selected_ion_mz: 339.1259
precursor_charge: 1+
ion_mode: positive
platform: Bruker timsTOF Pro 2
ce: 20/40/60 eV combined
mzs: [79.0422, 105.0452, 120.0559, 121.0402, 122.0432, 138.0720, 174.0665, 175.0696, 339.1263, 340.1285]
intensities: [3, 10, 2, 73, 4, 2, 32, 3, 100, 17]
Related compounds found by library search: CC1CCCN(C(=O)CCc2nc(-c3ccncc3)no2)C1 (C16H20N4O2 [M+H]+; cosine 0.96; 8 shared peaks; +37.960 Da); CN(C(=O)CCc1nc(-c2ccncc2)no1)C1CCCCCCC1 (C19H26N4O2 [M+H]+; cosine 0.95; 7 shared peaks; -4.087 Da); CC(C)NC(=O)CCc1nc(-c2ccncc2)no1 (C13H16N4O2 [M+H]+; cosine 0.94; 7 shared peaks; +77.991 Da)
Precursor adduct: [M+H]+
What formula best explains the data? C18H15FN4O2
Can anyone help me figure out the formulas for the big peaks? 174.0665 C9H8N3O+
Elucidated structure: N1(C)C(=O)CC(c2nc(-c3ccncc3)no2)C1c1ccc(F)cc1
